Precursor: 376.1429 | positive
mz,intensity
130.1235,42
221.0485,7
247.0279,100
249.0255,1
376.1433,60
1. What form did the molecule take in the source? [M+H]+
2. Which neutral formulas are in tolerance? C19H22ClN3O3 (+1.7 ppm), C15H23F2N5S2 (-1.8 ppm), C17H21N5O3S (-2.4 ppm); 98 CHNOPSFCl formulas within 10 ppm
3. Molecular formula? C19H22ClN3O3
4. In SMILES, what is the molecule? CCC1(CO)CCCN1C(=O)Nc1ccnc(Oc2ccccc2Cl)c1
5. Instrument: Bruker timsTOF Pro 2
6. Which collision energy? 20 eV
7. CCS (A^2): 188.3
